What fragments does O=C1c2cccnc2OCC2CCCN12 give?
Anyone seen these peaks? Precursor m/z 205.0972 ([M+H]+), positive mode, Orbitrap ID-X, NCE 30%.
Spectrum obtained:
* 84.080 -> 100
* 122.023 -> 11
* 205.097 -> 30
